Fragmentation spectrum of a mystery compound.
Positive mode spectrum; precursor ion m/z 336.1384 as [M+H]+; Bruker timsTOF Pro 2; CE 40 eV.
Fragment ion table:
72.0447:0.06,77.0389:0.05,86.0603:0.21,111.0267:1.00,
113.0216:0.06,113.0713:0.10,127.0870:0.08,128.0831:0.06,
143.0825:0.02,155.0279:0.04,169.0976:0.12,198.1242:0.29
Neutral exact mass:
335.1304
Ion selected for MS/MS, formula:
C16H22N3O3S+
Which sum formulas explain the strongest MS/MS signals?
198.1242 C9H16N3O2+; 169.0976 C8H13N2O2+; 113.0713 C5H9N2O+; 111.0267 C6H7S+; 86.0603 C4H8NO+
Composition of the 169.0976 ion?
C8H13N2O2+
How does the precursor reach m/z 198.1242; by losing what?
C7H6OS
Neutral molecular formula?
C16H21N3O3S
Ring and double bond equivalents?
8
Which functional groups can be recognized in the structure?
amide; morpholine; thiophene
Compound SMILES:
CC(C)c1nnc(C2CN(C(=O)C(C)c3ccsc3)CCO2)o1
